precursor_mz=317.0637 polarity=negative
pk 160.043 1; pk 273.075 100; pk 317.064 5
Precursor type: [M-H]-. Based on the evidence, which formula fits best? C12H18N2O4S2. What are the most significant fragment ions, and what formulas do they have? 273.075 C11H17N2O2S2-. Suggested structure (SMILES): CCc1ncc(S(=O)(=O)N2CC(C(=O)O)CCC2C)s1. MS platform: Bruker timsTOF Pro 2. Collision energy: 20 eV. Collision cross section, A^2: 173.5.
